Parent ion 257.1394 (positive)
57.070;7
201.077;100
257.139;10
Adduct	[M+H]+
Formula	C14H16N4O
Fragments	201.077 C10H9N4O+; 57.070 C4H9+
Groups	benzene ring, imidazole, pyrazole
Smiles	[nH]1c(=O)[nH]c2cccc(-c3cnn(C(C)(C)C)c3)c12
Instrument	Orbitrap ID-X
Collision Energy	20% (normalized)
